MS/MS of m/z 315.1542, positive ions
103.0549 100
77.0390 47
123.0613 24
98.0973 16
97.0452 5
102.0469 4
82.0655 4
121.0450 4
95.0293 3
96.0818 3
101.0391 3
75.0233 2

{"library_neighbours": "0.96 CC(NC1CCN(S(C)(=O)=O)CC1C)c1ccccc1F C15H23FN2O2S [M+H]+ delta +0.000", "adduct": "[M+H]+", "formula": "C15H23FN2O2S", "fragments": "123.0613 C8H8F+, 102.0469 C8H6+, 98.0973 C6H12N+, 97.0452 C6H6F+, 77.0390 C6H5+", "diagnostic_ions": "77.0390 = phenyl", "smiles": "CC1CN(S(C)(=O)=O)CCC1NC(C)c1cccc(F)c1", "instrument": "Bruker timsTOF Pro 2", "collision_energy": "60 eV", "ccs": "167.2"}
